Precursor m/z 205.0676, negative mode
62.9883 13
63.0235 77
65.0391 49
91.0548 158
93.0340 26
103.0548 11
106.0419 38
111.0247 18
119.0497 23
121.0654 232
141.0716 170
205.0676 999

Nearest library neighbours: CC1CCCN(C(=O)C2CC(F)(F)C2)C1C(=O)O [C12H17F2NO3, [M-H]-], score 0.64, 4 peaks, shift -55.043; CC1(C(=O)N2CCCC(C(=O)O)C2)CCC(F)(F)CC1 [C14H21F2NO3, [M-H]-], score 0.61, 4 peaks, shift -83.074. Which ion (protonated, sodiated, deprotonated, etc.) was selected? [M-H]-. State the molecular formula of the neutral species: C9H12F2O3. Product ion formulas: 141.0716 C8H10FO-; 121.0654 C8H9O-; 106.0419 C7H6O-; 91.0548 C7H7-; 65.0391 C5H5-; 63.0235 C5H3-. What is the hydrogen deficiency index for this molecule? 3. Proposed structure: O=C(O)C1(C2CCOCC2)CC1(F)F. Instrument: Orbitrap ID-X. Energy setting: NCE 15/20/60 merged.
